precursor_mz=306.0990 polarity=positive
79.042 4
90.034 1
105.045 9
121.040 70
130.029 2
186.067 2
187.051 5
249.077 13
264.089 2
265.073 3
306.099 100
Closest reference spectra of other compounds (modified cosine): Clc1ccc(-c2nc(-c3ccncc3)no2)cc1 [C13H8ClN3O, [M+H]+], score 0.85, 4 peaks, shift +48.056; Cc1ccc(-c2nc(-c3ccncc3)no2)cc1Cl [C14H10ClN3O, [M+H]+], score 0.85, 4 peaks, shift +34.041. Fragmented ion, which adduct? [M+H]+. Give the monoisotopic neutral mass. 305.0913. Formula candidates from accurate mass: C16H11N5O2 (+1.5 ppm), C15H16ClN3O2 (-4.5 ppm), C11H19F4NS2 (+7.3 ppm), C13H21ClNO3P (-9.9 ppm); 47 CHNOPSFCl formulas within 10 ppm. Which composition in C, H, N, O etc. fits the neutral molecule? C16H11N5O2. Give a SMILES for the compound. Cc1nnc(-c2ccccc2-c2nc(-c3ccncc3)no2)o1. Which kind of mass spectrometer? Bruker timsTOF Pro 2. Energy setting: stepped 20/40/60 eV. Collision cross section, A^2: 175.7.
